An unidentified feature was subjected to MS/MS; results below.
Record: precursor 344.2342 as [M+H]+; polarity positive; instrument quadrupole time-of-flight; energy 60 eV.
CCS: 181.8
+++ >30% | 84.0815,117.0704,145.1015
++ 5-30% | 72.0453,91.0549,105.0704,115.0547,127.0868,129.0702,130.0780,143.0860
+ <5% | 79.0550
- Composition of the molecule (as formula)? C20H29N3O2
- Common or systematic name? 3,3-dimethyl-1-{1-[2-(5,6,7,8-tetrahydronaphthalen-2-yl)acetyl]piperidin-3-yl}urea
- Enter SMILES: CN(C)C(=O)NC1CCCN(C(=O)Cc2ccc3c(c2)CCCC3)C1
